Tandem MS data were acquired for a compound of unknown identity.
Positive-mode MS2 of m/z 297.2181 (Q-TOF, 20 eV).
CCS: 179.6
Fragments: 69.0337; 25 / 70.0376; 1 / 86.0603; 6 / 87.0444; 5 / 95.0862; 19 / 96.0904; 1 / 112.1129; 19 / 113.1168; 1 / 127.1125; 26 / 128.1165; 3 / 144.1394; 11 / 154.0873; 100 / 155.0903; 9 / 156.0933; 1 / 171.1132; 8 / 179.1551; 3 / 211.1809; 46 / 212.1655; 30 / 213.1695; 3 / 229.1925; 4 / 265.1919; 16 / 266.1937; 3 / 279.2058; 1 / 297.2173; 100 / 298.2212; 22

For [M+H]+ the neutral molecule weighs 297.2181 - 1.0073 = 296.2108.
Q: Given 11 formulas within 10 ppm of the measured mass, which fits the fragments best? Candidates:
C9H28N8OS +0.5 ppm, 59%
C16H28N2O3 +2.8 ppm, 87%
C10H29N6O2P +6.3 ppm, 46%
Evidence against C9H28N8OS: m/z 211.1809 is matched only by C12H23N2O+ from C16H28N2O3.
Preferred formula C16H28N2O3 -- +2.8 ppm, RDBE 4, strongest fragment support.
Assigned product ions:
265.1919 C15H25N2O2+, loss of methanol (CH4O)
212.1655 C12H22NO2+, loss of C4H7NO
211.1809 C12H23N2O+, loss of C4H6O2
154.0873 C8H12NO2+, loss of C8H17NO
144.1394 C8H18NO+, loss of C8H11NO2
127.1125 C8H15O+, loss of C8H14N2O2
112.1129 C7H14N+, loss of C9H15NO3
95.0862 C7H11+, loss of C9H18N2O3
69.0337 C4H5O+, loss of C12H24N2O2
Structural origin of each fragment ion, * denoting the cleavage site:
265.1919 *C1(C)CC(NC(=O)CCCNC(=O)C2CC2)C1(C)C
212.1655 *CCCC(=O)NC1CC(C)(OC)C1(C)C
154.0873 *C(=O)CCCNC(=O)C1CC1
144.1394 *NC1CC(C)(OC)C1(C)C
Top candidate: 4-(cyclopropylformamido)-N-(3-methoxy-2,2,3-trimethylcyclobutyl)butanamide, C16H28N2O3, SMILES C1(NC(=O)CCCNC(=O)C2CC2)CC(C)(OC)C1(C)C
A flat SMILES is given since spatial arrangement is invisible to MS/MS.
